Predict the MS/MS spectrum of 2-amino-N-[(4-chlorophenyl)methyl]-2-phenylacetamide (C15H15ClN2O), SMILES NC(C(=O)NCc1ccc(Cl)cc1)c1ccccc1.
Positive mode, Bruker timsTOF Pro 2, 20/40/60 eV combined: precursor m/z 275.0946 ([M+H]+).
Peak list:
intermediate, 5 to 30%: [77.038	79.054	89.038	91.054	99.000	140.027	165.070	166.077	201.047]
dominant, over 30%: [106.065	125.016	230.073]
Ion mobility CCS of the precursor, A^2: 169.4
